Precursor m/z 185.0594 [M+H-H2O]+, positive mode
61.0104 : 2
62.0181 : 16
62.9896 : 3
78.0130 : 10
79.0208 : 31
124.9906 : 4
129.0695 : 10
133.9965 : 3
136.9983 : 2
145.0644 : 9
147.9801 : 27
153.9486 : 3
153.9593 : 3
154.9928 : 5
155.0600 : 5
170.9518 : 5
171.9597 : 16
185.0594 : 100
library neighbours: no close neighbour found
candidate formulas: C10H12F2S (-0.4 ppm), C12H10O3 (-1.5 ppm), C7H11ClN4O (+2.7 ppm), C6H11N4O2P (+3.6 ppm), C5H10N6OS (-4.9 ppm); 7 CHNOPSFCl formulas within 5 ppm
formula: C12H10O3
precursor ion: C12H9O2+
fragments: 145.0644 C10H9O+, 129.0695 C10H9+
groups: carboxylic acid; methoxy; benzene ring
smiles: COc1cc2ccccc2cc1C(=O)O
name: 3-Methoxy-2-naphthoic acid
instrument: Orbitrap ID-X
collision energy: NCE 20%
